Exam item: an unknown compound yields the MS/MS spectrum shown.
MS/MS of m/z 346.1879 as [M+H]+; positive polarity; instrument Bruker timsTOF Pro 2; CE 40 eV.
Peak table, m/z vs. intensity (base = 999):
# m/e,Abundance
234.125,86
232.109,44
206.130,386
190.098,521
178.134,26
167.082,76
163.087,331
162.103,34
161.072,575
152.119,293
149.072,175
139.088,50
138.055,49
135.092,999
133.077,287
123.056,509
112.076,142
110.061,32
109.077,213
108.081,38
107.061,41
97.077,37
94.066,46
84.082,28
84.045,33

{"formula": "C17H23N5O3", "groups": "amide, lactam, pyrazole", "smiles": "CCN1C(=O)CC(C(=O)Nc2c(C)noc2C)C1c1cnn(C)c1C"}
